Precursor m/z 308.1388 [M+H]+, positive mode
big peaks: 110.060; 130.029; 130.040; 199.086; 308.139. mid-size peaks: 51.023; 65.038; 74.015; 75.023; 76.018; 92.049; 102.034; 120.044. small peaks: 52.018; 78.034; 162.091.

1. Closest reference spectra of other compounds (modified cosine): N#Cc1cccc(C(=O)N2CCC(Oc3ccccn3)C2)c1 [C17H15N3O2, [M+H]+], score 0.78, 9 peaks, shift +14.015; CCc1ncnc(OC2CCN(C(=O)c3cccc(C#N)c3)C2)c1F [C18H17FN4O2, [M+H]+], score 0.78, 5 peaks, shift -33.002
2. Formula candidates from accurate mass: C18H17N3O2 (-1.8 ppm), C9H19FN7O2P (-2.2 ppm), C13H17F4N3O (+2.4 ppm); 16 CHNOPSFCl formulas within 5 ppm
3. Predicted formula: C18H17N3O2
4. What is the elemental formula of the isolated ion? C18H18N3O2+
5. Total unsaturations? 12
6. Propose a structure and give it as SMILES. N#Cc1ccc(C(=O)N2CCC(Oc3cccc(C)n3)C2)cc1
7. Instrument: Orbitrap ID-X, MSn scans merged into one pseudo-MS2
8. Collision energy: stepped or merged NCE 20/30/40/60
